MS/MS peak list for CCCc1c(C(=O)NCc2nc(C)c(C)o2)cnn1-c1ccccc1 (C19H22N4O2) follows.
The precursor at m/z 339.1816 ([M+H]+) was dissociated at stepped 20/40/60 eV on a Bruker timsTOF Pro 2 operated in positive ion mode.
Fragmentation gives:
mzs = np.array([130.0660, 143.0711, 144.0791, 169.0772, 183.0562, 184.0637, 185.1081, 213.1034])
intensities = np.array([0.03, 0.04, 0.05, 0.05, 0.06, 0.06, 0.04, 1.00])
label = ["", "", "", "C11H9N2+", "C11H7N2O+", "C11H8N2O+", "C12H13N2+", "C13H13N2O+"]
